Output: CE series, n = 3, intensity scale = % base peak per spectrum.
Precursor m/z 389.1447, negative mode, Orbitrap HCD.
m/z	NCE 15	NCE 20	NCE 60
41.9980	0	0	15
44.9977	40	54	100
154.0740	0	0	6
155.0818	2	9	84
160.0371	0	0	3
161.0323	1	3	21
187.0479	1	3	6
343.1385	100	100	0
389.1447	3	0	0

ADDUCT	[M+HCOO]-
FORMULA	C15H19F3N4O2
NAME	N-(2-Methylpropyl)-3-oxo-4-[2-(trifluoromethyl)pyridin-4-yl]piperazine-1-carboxamide
SMILES	CC(C)CNC(=O)N1CCN(c2ccnc(C(F)(F)F)c2)C(=O)C1
